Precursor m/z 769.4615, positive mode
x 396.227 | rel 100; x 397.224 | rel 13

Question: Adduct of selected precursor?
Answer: [2M+Na]+
Question: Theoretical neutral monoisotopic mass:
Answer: 373.2365
Question: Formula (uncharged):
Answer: C21H31N3O3
Question: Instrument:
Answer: Bruker timsTOF Pro 2
Question: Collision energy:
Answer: stepped 20/40/60 eV
Question: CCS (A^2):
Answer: 272.7
